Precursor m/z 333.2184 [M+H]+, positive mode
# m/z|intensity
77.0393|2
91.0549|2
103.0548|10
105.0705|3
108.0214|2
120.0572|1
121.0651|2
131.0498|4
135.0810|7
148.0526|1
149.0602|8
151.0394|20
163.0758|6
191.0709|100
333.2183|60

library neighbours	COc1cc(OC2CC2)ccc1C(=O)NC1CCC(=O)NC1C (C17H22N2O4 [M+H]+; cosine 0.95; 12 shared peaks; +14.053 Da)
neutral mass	332.2100
candidate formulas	C17H33O4P (-1.6 ppm), C19H28N2O3 (+3.4 ppm), C19H28F4 (-4.8 ppm), C16H29F5O (-8.2 ppm), C16H30ClFN4 (-9.6 ppm); 19 CHNOPSFCl formulas within 10 ppm
formula	C19H28N2O3
smiles	O(C)c1cc(OC2CC2)ccc1C(=O)N(C)C1CCN(C(C)C)C1
name	4-cyclopropoxy-2-methoxy-N-methyl-N-[1-(propan-2-yl)pyrrolidin-3-yl]benzamide
instrument	Bruker timsTOF Pro 2
collision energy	20/40/60 eV combined
ccs	186.7
